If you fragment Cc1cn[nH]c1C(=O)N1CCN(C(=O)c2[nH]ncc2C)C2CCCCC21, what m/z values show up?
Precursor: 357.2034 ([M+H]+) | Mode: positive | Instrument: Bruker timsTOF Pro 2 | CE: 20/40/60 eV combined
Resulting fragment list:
large (over 30%): [108.0561 [C5H6N3+]	109.0400 [C5H5N2O+]	152.0822 [C7H10N3O+]	249.1714 [C13H21N4O+]	357.2039 [C18H25N6O2+]]
medium (5 to 30%): [206.1293 [C11H16N3O+]	231.1608 [C13H19N4+]	232.1457 [C13H18N3O+]	277.1411 [C12H17N6O2+]]
small (up to 5%): [98.0970 [C6H12N+]	124.1125 [C8H14N+]	126.0666 [C5H8N3O+]	141.1391 [C8H17N2+]	151.0984 [C7H11N4+]	259.1306 [C12H15N6O+]]
